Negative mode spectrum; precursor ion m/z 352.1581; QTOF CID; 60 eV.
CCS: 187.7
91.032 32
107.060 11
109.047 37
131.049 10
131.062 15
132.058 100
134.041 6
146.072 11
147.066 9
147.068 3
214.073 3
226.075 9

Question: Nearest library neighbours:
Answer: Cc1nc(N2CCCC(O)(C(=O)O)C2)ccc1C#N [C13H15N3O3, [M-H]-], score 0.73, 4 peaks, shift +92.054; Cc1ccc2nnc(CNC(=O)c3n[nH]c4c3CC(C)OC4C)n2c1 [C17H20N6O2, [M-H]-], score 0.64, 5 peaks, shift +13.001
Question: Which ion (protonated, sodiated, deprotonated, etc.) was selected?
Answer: [M-H]-
Question: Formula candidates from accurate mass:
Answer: C19H20FN5O (+0.5 ppm), C14H20F5N5 (+4.2 ppm), C11H21F2N7O4 (+8.7 ppm); 46 CHNOPSFCl formulas within 10 ppm
Question: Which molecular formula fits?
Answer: C19H20FN5O
Question: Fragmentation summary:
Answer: 226.075 C11H8N5O-, 214.073 C10H8N5O-, 146.072 C8H8N3-, 134.041 C8H5FN-, 131.049 C9H7O-, 109.047 C7H6F-
Question: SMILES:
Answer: Cc1cn2nc(NC3CCN(C(=O)c4ccc(F)c(C)c4)C3)ccc2n1
